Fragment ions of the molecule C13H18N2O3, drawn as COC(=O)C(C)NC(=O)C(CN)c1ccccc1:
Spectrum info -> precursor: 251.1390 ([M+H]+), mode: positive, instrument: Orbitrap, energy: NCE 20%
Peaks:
m/z 104.0705,999 [C4H10NO2+] 44.0495,148 [C2H6N+] 251.1390,88 [C13H19N2O3+] 222.1126,78 [C12H16NO3+] 190.0862,78 [C11H12NO2+] 162.0912,55 [C10H12NO+] 234.1125,51 [C13H16NO3+] 120.0807,27 [C8H10N+]
